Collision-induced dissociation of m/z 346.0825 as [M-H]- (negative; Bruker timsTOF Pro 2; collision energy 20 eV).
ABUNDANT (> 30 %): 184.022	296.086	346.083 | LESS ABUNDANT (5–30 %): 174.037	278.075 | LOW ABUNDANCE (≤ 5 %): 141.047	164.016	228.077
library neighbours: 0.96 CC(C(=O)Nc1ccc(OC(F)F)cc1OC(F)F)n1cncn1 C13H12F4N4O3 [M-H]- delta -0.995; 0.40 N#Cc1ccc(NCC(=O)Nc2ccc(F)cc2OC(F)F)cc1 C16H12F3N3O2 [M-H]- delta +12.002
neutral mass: 347.0893
candidate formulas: C11H17N5O6S (-0.5 ppm), C14H13F4N3O3 (+1.4 ppm), C17H12F3N3O2 (+4.7 ppm), C12H13ClF3N7 (+7.1 ppm); 90 CHNOPSFCl formulas within 10 ppm
formula: C14H13F4N3O3
precursor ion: C14H12F4N3O3-
fragments: 296.086 C13H12F2N3O3-; 278.075 C13H10F2N3O2-; 184.022 C8H4F2NO2-; 174.037 C7H6F2NO2-; 164.016 C8H3FNO2-
groups: amide, benzene ring, imidazole
smiles: CC(C(=O)Nc1ccc(OC(F)F)cc1OC(F)F)n1ccnc1
